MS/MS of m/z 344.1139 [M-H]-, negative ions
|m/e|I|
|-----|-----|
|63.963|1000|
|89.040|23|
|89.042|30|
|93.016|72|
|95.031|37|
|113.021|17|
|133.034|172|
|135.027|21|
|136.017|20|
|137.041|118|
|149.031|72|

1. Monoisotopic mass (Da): 345.1210
2. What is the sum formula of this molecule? C16H21F2NO3S
3. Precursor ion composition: C16H20F2NO3S-
4. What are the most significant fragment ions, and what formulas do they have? 133.034 C5H9O2S-, 63.963 O2S-
5. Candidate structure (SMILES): Fc1ccc(C(C)NC(=O)CCS(=O)(=O)C2CCCC2)c(F)c1
6. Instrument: Bruker timsTOF Pro 2
7. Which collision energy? 60 eV
8. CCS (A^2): 175.4
